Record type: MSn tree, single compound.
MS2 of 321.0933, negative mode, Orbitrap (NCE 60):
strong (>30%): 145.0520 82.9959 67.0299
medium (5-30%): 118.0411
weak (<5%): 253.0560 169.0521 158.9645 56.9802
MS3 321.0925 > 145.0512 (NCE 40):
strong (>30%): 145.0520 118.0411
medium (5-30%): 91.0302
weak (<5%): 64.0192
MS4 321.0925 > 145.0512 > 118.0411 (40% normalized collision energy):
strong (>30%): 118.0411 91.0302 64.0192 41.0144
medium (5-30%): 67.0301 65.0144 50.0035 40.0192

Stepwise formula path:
C16H13N6S- -(C9H8N2S)-> C7H5N4- -(CHN)-> C6H4N3-
ADDUCT	[M-H]-
FORMULA	C16H14N6S
SMILES	c1cnc2ncnc(NCC(c3ccsc3)n3cccn3)c2c1
